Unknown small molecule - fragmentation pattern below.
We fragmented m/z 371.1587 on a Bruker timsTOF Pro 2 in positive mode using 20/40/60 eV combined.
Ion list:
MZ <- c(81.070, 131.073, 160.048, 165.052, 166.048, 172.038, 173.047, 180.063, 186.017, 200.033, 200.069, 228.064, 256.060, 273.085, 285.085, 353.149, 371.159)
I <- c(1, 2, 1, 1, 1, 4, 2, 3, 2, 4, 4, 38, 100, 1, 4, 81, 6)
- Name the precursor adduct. [M+H]+
- Neutral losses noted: H2O (water) to 353.149
- What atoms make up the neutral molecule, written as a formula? C18H21F3N2O3
- What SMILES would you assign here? CC1(O)CCN(C(=O)c2cc(N3CCCC3=O)cc(C(F)(F)F)c2)CC1
- What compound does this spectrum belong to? 1-[3-(4-hydroxy-4-methylpiperidine-1-carbonyl)-5-(trifluoromethyl)phenyl]pyrrolidin-2-one
